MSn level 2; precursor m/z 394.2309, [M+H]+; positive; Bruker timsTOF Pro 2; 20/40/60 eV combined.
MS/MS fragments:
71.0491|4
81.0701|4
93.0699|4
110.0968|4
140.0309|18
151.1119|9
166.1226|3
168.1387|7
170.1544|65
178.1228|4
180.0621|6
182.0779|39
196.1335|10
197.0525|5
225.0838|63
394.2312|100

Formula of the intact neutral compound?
C21H29F2N3O2
What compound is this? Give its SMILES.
O=C(NC1CCN(c2c(F)cccc2F)C1)N1CCCC(C2CCCCO2)C1
